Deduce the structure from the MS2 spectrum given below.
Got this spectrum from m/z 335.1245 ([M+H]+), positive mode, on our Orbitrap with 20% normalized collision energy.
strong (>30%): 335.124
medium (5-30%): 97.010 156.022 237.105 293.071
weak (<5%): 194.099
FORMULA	C17H22N2OS2
SMILES	Cc1csc(C(=O)NCC2CCN(Cc3ccsc3)CC2)c1
